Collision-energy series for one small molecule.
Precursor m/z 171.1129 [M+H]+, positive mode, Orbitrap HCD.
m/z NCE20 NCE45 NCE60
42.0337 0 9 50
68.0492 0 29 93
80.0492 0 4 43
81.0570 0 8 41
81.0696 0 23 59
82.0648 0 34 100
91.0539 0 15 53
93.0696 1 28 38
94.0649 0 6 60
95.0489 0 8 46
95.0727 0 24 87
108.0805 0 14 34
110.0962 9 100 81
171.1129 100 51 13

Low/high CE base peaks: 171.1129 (C8H15N2O2+) / 82.0648 (C5H8N+).
FRAGMENTS: 110.0962 C7H12N+; 108.0805 C7H10N+; 95.0727 C6H9N+; 94.0649 C6H8N+; 93.0696 C7H9+; 91.0539 C7H7+; 82.0648 C5H8N+; 81.0696 C6H9+
FORMULA: C8H14N2O2
SMILES: NC1(C(=O)O)CN2CCC1CC2
